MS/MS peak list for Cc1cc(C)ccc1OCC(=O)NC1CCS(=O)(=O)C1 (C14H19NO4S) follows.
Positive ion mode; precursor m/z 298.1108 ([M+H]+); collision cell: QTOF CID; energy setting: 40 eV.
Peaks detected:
148.044	136	C5H10NO2S+
135.081	389	C9H11O+
122.074	68	C8H10O+
121.065	23	C8H9O+
107.086	82	C8H11+
107.049	32	C7H7O+
105.070	999	C8H9+
103.055	101	C8H7+
91.055	26	C7H7+
79.054	165	C6H7+
77.039	82	C6H5+
Collision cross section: 172.5
